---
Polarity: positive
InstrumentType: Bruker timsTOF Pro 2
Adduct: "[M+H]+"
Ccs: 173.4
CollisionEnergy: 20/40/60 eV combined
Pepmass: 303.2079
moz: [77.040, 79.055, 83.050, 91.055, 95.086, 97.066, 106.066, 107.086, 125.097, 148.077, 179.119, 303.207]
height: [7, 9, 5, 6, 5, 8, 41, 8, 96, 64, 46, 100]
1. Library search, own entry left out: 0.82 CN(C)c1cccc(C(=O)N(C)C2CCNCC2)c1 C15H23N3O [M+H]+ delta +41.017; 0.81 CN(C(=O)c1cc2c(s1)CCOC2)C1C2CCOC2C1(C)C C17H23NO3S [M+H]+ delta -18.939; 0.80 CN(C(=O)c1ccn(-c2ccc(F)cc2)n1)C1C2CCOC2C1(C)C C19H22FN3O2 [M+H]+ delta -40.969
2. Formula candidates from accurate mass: C16H31O3P (-1.5 ppm), C18H26N2O2 (+4.0 ppm), C13H27ClN6 (+6.8 ppm), C23H26 (-9.4 ppm); 13 CHNOPSFCl formulas within 10 ppm
3. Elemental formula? C18H26N2O2
4. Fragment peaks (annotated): 179.119 C10H15N2O+; 148.077 C9H10NO+; 125.097 C8H13O+
5. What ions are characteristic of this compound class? 91.055 = benzyl/tropylium; 77.040 = phenyl
6. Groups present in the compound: amide, tertiary amine, benzene ring
7. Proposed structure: CC(=O)Nc1cccc(CN(C)C2C3CCOC3C2(C)C)c1
